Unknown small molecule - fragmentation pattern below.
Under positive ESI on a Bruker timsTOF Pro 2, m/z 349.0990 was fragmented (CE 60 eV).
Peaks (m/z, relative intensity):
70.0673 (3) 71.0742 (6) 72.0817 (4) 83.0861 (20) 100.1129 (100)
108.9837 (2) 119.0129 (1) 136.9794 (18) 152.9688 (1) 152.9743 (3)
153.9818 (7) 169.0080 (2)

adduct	[M+H]+
formula	C14H21ClN2O4S
groups	ester; methoxy; primary amine; sulfonamide; benzene ring; aryl chloride
smiles	CCC(CC)(CN)NS(=O)(=O)c1ccc(C(=O)OC)c(Cl)c1
name	methyl 4-{[3-(aminomethyl)pentan-3-yl]sulfamoyl}-2-chlorobenzoate
